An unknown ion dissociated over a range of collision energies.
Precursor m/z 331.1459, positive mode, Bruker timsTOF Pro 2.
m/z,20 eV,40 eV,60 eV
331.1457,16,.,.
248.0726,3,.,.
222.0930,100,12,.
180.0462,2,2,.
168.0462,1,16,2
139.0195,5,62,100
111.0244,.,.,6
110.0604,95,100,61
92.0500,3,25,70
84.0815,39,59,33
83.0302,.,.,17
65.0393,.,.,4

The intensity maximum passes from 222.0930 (C12H13FNO2+) at low energy to 139.0195 (C7H4FO2+) at high energy.
Adduct	[M+H]+
Fragments	222.0930 C12H13FNO2+, 168.0462 C8H7FNO2+, 139.0195 C7H4FO2+, 110.0604 C6H8NO+, 92.0500 C6H6N+, 84.0815 C5H10N+, 83.0302 C5H4F+
Formula	C18H19FN2O3
Smiles	Cc1cccc(OC2CCN(C(=O)c3c(O)cccc3F)CC2)n1
